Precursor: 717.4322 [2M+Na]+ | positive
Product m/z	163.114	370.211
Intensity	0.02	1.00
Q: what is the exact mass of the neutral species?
347.2209
Give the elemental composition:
C19H29N3O3
Major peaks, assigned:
370.211 C19H29N3NaO3+
Structure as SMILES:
CCC1C(=O)NCCN1CC(=O)NC(c1ccc(OC)cc1)C(C)C
Which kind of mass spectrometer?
Bruker timsTOF Pro 2
Energy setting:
60 eV
CCS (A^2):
262.9
